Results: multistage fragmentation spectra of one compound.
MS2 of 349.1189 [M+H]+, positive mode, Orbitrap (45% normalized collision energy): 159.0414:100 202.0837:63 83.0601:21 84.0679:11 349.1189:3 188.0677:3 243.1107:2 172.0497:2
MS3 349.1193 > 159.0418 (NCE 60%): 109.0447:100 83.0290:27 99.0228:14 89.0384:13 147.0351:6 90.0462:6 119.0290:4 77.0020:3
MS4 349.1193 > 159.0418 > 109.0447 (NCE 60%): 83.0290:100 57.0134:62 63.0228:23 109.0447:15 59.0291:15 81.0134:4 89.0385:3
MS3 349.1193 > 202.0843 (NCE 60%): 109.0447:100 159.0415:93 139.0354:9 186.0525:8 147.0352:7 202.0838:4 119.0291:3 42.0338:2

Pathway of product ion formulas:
C15H20F3N2O2S+ -(C7H14N2O2S)-> C8H6F3+ -(CF2)-> C7H6F+
C15H20F3N2O2S+ -(C5H9NO2S)-> C10H11F3N+
Q: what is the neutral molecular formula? C15H19F3N2O2S
Elucidated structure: O=S(=O)(C1CC1)N1CCN(Cc2cccc(C(F)(F)F)c2)CC1
